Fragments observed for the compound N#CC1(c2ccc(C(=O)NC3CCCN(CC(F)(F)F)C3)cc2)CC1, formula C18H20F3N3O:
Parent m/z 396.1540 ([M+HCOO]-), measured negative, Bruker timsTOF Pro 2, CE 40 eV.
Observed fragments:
**30-100%** 330.142 [C18H18F2N3O-]
**5-30%** 310.136 [C18H17FN3O-]	142.066 [C10H8N-]	290.130 [C18H16N3O-]	252.057	267.081	350.147 [C18H19F3N3O-]
**0-5%** 141.083 [C7H10FN2-]	227.064	308.123	185.072 [C11H9N2O-]	265.067	211.087 [C13H11N2O-]
Ion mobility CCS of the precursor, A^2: 213.4
